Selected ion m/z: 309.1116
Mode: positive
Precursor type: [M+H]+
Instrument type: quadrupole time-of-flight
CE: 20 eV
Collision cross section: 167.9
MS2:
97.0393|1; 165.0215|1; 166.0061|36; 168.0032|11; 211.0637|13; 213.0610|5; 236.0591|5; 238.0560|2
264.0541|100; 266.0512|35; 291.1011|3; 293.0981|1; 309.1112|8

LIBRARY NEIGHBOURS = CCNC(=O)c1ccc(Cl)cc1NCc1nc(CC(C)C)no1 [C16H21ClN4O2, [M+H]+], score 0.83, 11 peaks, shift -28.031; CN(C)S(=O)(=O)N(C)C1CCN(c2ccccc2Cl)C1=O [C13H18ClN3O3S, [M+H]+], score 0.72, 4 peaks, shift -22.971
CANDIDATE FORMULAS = C14H17ClN4O2 (+1.0 ppm), C10H10F2N10 (-4.8 ppm), C12H21FN2O2S2 (+4.8 ppm), C15H12N6O2 (+7.0 ppm); 56 CHNOPSFCl formulas within 10 ppm
FORMULA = C14H17ClN4O2
NEUTRAL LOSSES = H2O (water) to 291.1011; C2H7N (dimethylamine or ethylamine) to 264.0541
GROUPS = amide, aniline nitrogen, benzene ring, aryl chloride
SMILES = CCc1noc(CNc2cc(Cl)ccc2C(=O)N(C)C)n1
